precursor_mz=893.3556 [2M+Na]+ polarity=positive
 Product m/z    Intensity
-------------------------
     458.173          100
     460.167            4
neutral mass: 435.1828
formula: C21H29N3O5S
instrument: Bruker timsTOF Pro 2
collision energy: 60 eV
ccs: 277.8
